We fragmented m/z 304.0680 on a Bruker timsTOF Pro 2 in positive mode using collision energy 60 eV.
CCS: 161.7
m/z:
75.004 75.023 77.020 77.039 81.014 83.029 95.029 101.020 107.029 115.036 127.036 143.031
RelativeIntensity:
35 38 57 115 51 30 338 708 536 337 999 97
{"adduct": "[M+H]+", "neutral_mass": "303.0602", "candidate_formulas": "C10H11F2N5O2S (+1.9 ppm), C14H19Cl2NS (-2.6 ppm), C13H5N9O (-3.2 ppm); 53 CHNOPSFCl formulas within 10 ppm", "formula": "C10H11F2N5O2S", "fragments": "127.036 C7H5F2+, 107.029 C7H4F+, 95.029 C6H4F+", "rdbe": "7", "smiles": "Cc1cc(S(=O)(=O)NCc2nnn(C)n2)c(F)cc1F"}
